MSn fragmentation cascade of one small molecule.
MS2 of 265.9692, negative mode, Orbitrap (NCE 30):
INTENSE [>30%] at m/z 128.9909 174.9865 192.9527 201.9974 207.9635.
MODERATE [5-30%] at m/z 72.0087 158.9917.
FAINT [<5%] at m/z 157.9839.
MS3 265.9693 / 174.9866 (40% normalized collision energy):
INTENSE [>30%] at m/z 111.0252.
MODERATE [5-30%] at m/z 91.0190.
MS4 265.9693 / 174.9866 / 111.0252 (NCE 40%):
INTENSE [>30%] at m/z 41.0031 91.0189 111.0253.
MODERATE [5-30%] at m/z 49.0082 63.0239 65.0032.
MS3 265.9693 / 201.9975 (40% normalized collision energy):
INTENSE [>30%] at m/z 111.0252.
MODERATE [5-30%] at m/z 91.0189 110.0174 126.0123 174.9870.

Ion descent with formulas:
C8H6ClFNO4S-, minus CHClO gives C7H5FNO3S-
1. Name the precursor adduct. [M-H]-
2. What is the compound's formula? C8H7ClFNO4S
3. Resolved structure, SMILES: O=C(O)CNS(=O)(=O)c1ccc(F)cc1Cl
